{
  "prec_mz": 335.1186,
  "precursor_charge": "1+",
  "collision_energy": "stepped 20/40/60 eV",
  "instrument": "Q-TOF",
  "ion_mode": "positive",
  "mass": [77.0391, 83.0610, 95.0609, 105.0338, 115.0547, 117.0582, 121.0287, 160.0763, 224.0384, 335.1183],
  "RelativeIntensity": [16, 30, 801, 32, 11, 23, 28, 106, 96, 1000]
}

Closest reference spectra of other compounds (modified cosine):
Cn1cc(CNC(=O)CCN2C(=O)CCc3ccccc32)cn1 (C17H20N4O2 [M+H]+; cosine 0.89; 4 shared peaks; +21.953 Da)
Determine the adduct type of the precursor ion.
[M+H]+
Formula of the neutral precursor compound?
C15H18N4O3S
Fragment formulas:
224.0384 C10H10NO3S+; 105.0338 C7H5O+; 95.0609 C5H7N2+; 83.0610 C4H7N2+
Sum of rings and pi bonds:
9
Functional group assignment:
amide, sulfonamide, benzene ring, imidazole
Best-matching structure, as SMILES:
C=CCNS(=O)(=O)c1ccc(C(=O)NCc2nccn2C)cc1
Title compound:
N-[(1-methyl-1H-imidazol-2-yl)methyl]-4-[(prop-2-en-1-yl)sulfamoyl]benzamide
